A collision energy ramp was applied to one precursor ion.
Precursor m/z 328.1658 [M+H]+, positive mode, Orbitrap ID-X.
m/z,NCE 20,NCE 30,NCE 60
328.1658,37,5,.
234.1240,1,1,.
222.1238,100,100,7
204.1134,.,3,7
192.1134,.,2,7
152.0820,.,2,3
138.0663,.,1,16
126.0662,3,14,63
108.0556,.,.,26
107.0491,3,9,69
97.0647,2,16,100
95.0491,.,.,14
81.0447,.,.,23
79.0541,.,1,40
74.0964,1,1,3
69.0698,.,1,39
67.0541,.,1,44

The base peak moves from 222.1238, C11H16N3O2+, at the lowest energy to 97.0647, C6H9O+, at the highest.
Question: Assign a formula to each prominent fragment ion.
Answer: 222.1238 C11H16N3O2+; 138.0663 C6H8N3O+; 126.0662 C5H8N3O+; 108.0556 C5H6N3+; 107.0491 C7H7O+; 97.0647 C6H9O+; 95.0491 C6H7O+; 81.0447 C4H5N2+
Question: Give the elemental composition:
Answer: C18H21N3O3
Question: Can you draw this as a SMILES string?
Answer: OCc1ccnc(N2Cc3ccccc3OC3(CCOCC3)C2)n1
